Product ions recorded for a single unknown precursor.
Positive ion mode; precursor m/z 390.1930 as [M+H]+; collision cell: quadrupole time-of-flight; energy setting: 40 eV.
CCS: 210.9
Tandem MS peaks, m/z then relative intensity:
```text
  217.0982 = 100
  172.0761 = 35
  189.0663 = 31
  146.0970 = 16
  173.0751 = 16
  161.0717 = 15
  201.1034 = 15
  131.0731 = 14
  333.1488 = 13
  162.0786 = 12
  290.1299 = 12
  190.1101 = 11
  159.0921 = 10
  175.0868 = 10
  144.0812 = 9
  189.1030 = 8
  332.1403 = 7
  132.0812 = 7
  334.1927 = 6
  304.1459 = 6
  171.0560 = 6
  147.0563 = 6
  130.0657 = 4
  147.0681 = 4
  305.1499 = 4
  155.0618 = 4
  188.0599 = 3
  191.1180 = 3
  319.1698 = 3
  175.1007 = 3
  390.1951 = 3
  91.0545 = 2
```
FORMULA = C22H23N5O2
SMILES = c1(-n2nnc(C(=O)Nc3ccc4c(c3)CCC(=O)N4CC)c2C)ccc(C)cc1
